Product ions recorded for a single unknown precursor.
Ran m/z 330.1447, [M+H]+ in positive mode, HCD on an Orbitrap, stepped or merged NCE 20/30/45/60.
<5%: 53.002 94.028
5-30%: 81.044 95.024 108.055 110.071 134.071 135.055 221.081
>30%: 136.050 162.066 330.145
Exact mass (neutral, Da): 329.1376
Formula: C17H19N3O4
Present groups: ketone; methoxy; benzene ring; pyrimidine
Report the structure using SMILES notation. COc1cc(C2CC(=O)c3cnc(N)nc3C2)cc(OC)c1OC
